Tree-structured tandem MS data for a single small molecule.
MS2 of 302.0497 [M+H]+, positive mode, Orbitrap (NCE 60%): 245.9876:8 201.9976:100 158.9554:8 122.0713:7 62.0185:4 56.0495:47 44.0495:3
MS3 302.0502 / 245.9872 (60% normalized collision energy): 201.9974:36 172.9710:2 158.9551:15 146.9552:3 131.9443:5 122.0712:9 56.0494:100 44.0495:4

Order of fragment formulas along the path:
C11H17BrN3O2+, minus C4H8 gives C7H9BrN3O2+
1. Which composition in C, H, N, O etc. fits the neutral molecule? C11H16BrN3O2
2. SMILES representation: CC(C)(C)OC(=O)N1CCn2c(Br)cnc2C1
